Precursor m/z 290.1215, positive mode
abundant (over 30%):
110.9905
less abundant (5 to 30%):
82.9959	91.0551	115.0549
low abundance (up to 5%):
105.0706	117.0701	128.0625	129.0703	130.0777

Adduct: [M+H]+
Formula: C16H19NO2S
Fragments: 110.9905 C5H3OS+, 91.0551 C7H7+, 82.9959 C4H3S+
Smiles: CC(CO)(CNC(=O)c1ccsc1)Cc1ccccc1
Name: N-(2-benzyl-3-hydroxy-2-methylpropyl)thiophene-3-carboxamide
Instrument: Bruker timsTOF Pro 2
Collision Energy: 60 eV
Ccs: 163.1
